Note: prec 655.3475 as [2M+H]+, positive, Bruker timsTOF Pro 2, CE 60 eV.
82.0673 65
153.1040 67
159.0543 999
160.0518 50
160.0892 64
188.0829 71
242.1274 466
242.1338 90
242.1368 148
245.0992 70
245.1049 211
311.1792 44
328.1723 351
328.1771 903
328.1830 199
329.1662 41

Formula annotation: C17H21N5O2
Which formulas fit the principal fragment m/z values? 328.1771 C17H22N5O2+, 242.1274 C14H16N3O+, 159.0543 C9H7N2O+
Double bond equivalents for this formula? 10
Which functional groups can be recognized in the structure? amide; urea; pyridine; piperidine; imidazole
2D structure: Cc1ccn2cc(C(=O)N3CCC(N4CCNC4=O)CC3)nc2c1
